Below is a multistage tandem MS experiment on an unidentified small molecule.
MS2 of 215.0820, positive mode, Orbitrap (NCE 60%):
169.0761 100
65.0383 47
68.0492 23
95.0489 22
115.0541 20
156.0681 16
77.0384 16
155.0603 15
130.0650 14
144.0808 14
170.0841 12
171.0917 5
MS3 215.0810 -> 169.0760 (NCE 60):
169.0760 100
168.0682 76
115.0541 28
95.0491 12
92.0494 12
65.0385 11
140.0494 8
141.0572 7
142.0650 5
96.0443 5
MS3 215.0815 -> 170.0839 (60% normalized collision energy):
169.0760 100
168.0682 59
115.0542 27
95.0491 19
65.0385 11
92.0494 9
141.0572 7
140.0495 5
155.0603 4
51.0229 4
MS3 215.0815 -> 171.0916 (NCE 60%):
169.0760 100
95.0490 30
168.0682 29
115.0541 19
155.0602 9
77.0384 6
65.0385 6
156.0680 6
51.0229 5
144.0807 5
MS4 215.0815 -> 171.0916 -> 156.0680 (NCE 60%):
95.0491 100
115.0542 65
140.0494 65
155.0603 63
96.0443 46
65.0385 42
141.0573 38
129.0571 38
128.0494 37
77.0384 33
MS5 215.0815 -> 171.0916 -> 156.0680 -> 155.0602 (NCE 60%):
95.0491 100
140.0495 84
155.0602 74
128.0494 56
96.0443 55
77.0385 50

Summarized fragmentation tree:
C12H11N2O2+ -(CH2O2)-> C11H9N2+
C12H11N2O2+ -(CHO2)-> C11H10N2+
C12H11N2O2+ -(CO2)-> C11H11N2+ -(CH3)-> C10H8N2+ -(H)-> C10H7N2+
ADDUCT	[M+H]+
FORMULA	C12H10N2O2
SMILES	Cc1ccc(-c2ccc(C(=O)O)cc2)nn1
NAME	4-(6-METHYLPYRIDAZIN-3-YL)BENZOIC ACID
